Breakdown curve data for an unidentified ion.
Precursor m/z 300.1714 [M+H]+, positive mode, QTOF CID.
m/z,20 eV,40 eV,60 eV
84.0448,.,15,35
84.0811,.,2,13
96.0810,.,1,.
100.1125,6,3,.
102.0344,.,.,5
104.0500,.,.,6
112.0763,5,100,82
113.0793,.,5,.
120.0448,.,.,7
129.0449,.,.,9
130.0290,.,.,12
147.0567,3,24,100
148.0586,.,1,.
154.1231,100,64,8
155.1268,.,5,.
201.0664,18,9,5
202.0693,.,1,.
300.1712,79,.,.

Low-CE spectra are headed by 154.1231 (C9H16NO+); high-CE spectra are headed by 147.0567 (C8H7N2O+).
Q: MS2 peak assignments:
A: 201.0664 C11H9N2O2+; 154.1231 C9H16NO+; 147.0567 C8H7N2O+; 130.0290 C8H4NO+; 112.0763 C6H10NO+; 84.0811 C5H10N+; 84.0448 C4H6NO+
Q: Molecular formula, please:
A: C17H21N3O2
Q: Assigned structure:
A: CC(C)N(C(=O)CCn1cnc2ccccc2c1=O)C1CC1
Q: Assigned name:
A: N-cyclopropyl-3-(4-oxo-3,4-dihydroquinazolin-3-yl)-N-(propan-2-yl)propanamide
